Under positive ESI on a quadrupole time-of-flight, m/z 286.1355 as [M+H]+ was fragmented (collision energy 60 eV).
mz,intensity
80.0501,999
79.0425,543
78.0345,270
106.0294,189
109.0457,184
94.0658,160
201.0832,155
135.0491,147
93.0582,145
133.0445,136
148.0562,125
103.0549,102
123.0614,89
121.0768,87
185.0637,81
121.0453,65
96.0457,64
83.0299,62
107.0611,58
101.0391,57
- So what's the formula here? C16H16FN3O
- Structure, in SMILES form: O=C(c1ccncc1)N1CCNCC1c1cccc(F)c1
